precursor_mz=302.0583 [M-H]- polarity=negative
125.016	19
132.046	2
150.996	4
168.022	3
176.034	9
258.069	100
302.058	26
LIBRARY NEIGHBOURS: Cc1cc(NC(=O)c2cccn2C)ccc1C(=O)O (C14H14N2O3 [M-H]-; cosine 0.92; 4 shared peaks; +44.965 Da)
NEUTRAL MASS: 303.0662
FORMULA: C16H14ClNO3
PRECURSOR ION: C16H13ClNO3-
FRAGMENTS: 258.069 C15H13ClNO-, 176.034 C9H6NO3-, 125.016 C7H6Cl-
GROUPS: carboxylic acid, amide, benzene ring, aryl chloride
SMILES: Cc1c(NC(=O)Cc2ccc(Cl)cc2)cccc1C(=O)O
INSTRUMENT: Bruker timsTOF Pro 2
COLLISION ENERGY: 20 eV
CCS: 180.6
